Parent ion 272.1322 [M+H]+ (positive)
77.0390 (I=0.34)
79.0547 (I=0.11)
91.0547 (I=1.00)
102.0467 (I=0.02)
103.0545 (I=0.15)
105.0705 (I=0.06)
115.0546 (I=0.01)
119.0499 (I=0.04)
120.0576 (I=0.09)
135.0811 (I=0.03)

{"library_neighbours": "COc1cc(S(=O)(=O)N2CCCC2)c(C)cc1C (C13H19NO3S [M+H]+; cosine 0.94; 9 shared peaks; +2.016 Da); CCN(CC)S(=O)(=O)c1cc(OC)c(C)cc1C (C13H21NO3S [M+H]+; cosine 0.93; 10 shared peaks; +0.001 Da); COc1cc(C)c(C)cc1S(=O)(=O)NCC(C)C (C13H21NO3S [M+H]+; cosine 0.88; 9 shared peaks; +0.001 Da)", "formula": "C13H21NO3S", "fragments": "120.0576 C8H8O+, 105.0705 C8H9+, 103.0545 C8H7+, 91.0547 C7H7+, 77.0390 C6H5+", "smiles": "COc1cc(S(=O)(=O)NCC(C)C)c(C)cc1C", "instrument": "Bruker timsTOF Pro 2", "collision_energy": "60 eV"}
